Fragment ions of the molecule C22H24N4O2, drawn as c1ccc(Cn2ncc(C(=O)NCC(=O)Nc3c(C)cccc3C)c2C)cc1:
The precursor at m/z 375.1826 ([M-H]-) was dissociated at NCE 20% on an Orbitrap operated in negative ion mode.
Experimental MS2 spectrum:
120.0809;71,171.0925;73,203.0812;163,254.0925;168,375.1814;999.
